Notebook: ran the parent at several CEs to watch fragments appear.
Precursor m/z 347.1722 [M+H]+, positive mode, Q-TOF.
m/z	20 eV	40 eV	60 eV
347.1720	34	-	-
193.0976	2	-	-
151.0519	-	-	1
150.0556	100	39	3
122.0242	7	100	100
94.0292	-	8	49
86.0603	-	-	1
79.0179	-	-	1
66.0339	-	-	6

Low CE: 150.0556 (C8H8NO2+) most intense. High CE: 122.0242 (C6H4NO2+) most intense.
Molecular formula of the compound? C17H22N4O4
Give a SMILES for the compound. CCOc1ccc(C(=O)N2CCOC(c3nnc(C(C)C)o3)C2)cn1
Chemical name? 4-(6-ethoxypyridine-3-carbonyl)-2-[5-(propan-2-yl)-1,3,4-oxadiazol-2-yl]morpholine
